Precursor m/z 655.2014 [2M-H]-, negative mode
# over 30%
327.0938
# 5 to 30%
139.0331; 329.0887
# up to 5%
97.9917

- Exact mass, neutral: 328.1028
- State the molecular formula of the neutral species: C13H20N4O2S2
- Precursor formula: C26H39N8O4S4-
- What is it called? 1-(2-methylpropyl)-N-(4-propyl-1,3-thiazol-2-yl)-1H-imidazole-4-sulfonamide
- SMILES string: CCCc1csc(NS(=O)(=O)c2cn(CC(C)C)cn2)n1
- Instrument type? Bruker timsTOF Pro 2
- CE: 20/40/60 eV combined
